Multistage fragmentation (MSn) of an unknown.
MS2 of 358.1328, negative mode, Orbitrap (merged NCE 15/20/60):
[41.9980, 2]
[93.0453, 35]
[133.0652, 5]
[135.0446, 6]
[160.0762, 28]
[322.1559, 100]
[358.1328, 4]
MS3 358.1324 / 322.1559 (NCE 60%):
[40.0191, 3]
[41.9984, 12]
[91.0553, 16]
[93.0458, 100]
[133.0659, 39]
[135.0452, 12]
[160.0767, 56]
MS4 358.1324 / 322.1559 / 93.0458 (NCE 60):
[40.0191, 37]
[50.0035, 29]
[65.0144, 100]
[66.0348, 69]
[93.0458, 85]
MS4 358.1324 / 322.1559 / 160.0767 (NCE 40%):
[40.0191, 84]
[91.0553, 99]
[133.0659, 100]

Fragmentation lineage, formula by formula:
C19H21ClN3O2-, minus ClH gives C19H20N3O2-, minus C14H15NO2 gives C5H5N2-
C19H21ClN3O2-, minus ClH gives C19H20N3O2-, minus C9H10N2O gives C10H10NO-
{"adduct": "[M+Cl]-", "formula": "C19H21N3O2", "smiles": "Cc1ccc(C(=O)N2CCCC(C(=O)Nc3ccncc3)C2)cc1"}
